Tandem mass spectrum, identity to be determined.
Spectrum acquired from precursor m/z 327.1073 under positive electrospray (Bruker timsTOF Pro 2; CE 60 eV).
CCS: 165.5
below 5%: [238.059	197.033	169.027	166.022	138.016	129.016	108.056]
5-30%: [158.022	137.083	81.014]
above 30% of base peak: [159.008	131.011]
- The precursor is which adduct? [M+H]+
- Neutral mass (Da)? 326.0991
- Parent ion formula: C14H14F3N4O2+
- Which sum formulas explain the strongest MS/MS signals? 158.022 C7H3F3N+; 131.011 C6H2F3+
- Annotation, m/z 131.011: C6H2F3+
- Determine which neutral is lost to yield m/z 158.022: C7H11N3O2
- Elemental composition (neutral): C14H13F3N4O2
- Number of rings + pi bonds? 9
- Detected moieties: amide, benzene ring, morpholine, aryl fluoride
- Tentative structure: C(=O)(c1c(F)ccc(F)c1F)N1CCOC(c2nc(C)n[nH]2)C1
- What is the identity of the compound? 2-(3-methyl-1H-1,2,4-triazol-5-yl)-4-(2,3,6-trifluorobenzoyl)morpholine
